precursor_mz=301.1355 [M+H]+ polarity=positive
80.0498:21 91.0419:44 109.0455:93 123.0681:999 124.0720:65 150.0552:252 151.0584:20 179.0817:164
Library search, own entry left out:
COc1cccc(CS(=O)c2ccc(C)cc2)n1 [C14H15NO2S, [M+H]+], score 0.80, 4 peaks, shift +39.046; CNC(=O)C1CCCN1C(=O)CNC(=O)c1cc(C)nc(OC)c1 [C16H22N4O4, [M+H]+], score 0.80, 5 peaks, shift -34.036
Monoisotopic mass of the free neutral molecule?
300.1274
Molecular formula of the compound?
C17H17FN2O2
Annotate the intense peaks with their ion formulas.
179.0817 C9H11N2O2+; 150.0552 C8H8NO2+; 123.0681 C7H9NO+; 109.0455 C7H6F+; 91.0419 C6H5N+
Name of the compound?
1-[2-(2-fluorophenyl)azetidin-1-yl]-2-(5-methoxypyridin-2-yl)ethan-1-one
Enter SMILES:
COc1ccc(CC(=O)N2CCC2c2ccccc2F)nc1
MS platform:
Bruker timsTOF Pro 2
Which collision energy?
40 eV
CCS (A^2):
169.9
